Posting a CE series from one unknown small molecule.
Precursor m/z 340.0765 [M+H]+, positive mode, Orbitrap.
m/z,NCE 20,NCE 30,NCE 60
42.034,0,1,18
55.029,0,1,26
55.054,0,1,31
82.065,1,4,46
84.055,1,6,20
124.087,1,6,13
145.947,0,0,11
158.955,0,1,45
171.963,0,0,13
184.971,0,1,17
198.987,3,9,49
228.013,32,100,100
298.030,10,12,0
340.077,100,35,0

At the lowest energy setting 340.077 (C13H19BrN5O+) is the base peak; at the highest, 228.013 (C8H11BrN3+) is.
Assigned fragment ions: 298.030 C10H13BrN5O+, 228.013 C8H11BrN3+, 198.987 C7H8BrN2+, 184.971 C6H6BrN2+, 171.963 C5H5BrN2+, 158.955 C4H4BrN2+, 145.947 C3H3BrN2+, 124.087 C6H10N3+. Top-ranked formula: C13H18BrN5O. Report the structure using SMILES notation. CC(C)c1noc(CN2CC(Cn3cc(Br)cn3)C2)n1.
